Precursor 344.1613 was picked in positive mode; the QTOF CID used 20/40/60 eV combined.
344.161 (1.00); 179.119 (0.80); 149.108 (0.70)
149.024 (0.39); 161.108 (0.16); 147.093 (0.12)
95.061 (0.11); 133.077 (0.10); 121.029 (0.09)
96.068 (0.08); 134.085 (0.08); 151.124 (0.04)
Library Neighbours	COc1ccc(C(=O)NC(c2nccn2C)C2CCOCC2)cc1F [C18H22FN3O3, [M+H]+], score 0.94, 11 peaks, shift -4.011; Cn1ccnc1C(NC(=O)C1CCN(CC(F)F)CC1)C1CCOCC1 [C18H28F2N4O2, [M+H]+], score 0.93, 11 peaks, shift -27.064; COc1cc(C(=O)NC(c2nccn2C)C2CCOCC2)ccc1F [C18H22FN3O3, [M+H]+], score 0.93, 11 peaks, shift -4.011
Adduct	[M+H]+
Formula	C18H21N3O4
Smiles	Cn1ccnc1C(NC(=O)c1ccc2c(c1)OCO2)C1CCOCC1
